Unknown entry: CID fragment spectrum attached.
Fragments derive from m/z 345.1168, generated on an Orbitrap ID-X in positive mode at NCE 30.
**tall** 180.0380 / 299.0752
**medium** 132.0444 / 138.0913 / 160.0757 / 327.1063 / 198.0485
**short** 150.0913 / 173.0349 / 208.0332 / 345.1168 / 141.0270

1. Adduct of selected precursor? [M+H]+
2. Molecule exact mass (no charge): 344.1096
3. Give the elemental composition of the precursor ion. C14H16F3N4O3+
4. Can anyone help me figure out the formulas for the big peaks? 327.1063 C14H14F3N4O2+; 299.0752 C12H10F3N4O2+; 180.0380 C5H5F3N3O+; 160.0757 C10H10NO+; 150.0913 C9H12NO+; 138.0913 C8H12NO+; 132.0444 C8H6NO+
5. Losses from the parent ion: H2O (water) to 327.1063; C2H6O (ethanol) to 299.0752
6. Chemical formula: C14H15F3N4O3
7. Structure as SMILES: CCOc1ccccc1NC(=O)Cn1nc(C(F)(F)F)n(C)c1=O
